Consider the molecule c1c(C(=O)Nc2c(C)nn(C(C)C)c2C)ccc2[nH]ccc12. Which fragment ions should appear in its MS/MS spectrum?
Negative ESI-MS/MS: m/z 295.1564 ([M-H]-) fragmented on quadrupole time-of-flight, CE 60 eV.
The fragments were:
114.035, 15
115.043, 68
116.051, 100
141.047, 3
CCS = 183.6
